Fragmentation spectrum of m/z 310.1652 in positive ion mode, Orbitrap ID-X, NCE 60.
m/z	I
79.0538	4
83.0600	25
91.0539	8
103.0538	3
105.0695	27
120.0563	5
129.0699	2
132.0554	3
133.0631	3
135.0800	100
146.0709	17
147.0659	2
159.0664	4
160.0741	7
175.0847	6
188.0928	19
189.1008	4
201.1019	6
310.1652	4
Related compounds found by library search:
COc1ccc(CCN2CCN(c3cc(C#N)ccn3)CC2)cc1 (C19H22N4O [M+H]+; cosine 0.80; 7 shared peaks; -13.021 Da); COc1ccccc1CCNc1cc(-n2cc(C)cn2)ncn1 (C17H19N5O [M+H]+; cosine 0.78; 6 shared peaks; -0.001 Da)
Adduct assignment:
[M+H]+
Q: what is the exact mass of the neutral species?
309.1590
Which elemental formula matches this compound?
C17H19N5O
Which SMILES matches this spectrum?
COc1cccc(CCNc2cc(-n3ccnc3C)ncn2)c1
